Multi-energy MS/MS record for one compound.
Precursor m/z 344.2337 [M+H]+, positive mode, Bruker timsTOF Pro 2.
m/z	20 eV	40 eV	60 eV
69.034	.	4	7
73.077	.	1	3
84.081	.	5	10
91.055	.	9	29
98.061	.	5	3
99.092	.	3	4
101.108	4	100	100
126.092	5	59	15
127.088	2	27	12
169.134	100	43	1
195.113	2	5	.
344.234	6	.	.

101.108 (C5H13N2+) becomes the base peak at high energy, while 169.134 (C9H17N2O+) holds that role at low energy.
Q: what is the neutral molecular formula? C20H29N3O2
In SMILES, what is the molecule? CCC(Cc1ccccc1)NC(=O)N1CCCN(C(=O)C2CC2)CC1
